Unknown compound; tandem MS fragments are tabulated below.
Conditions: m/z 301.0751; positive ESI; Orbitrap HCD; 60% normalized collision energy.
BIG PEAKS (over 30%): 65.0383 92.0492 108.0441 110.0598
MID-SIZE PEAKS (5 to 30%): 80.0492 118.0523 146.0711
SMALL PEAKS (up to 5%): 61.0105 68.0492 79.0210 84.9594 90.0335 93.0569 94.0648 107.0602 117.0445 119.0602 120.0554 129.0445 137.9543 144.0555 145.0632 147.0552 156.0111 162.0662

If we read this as [M+H]+, the neutral should be 301.0751 - 1.0073 = 300.0678 Da.
Formula: C14H12N4O2S, -0.9 ppm, RDBE 11 (one of 26 candidates at 5 ppm).
Which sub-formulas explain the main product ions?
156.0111 C6H6NO2S+, loss of C8H7N3
146.0711 C8H8N3+, loss of C6H5NO2S
145.0632 C8H7N3+, loss of C6H6NO2S
144.0555 C8H6N3+, loss of C6H7NO2S
92.0492 C6H6N+, loss of C8H7N3O2S
Identified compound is sulfaquinoxaline; C14H12N4O2S; Nc1ccc(S(=O)(=O)Nc2cnc3ccccc3n2)cc1
